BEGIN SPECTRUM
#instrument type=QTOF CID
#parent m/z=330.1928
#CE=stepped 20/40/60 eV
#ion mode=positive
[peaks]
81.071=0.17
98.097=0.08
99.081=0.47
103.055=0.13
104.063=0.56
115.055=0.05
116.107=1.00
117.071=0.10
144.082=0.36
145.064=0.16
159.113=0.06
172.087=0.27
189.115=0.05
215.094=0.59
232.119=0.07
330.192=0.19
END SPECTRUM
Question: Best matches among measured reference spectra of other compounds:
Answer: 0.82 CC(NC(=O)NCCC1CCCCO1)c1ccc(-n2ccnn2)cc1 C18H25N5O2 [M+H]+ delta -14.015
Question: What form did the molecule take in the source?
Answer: [M+H]+
Question: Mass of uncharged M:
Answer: 329.1852
Question: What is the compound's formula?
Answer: C17H23N5O2
Question: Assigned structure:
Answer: CC(NC(=O)NCC1(C)CCCO1)c1ccc(-n2ccnn2)cc1
